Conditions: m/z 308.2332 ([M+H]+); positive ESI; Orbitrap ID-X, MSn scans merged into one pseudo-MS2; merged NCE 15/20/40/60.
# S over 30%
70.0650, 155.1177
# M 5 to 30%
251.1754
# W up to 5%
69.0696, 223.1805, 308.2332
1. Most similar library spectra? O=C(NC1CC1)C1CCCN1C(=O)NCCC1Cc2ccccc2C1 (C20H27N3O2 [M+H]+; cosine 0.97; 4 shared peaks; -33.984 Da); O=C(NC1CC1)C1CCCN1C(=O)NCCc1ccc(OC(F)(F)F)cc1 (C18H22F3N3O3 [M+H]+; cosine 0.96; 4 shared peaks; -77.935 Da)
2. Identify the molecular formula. C17H29N3O2
3. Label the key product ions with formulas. 251.1754 C14H23N2O2+; 155.1177 C8H15N2O+; 70.0650 C4H8N+
4. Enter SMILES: CC(NC(=O)N1CCCC1C(=O)NC1CC1)C1CCCCC1
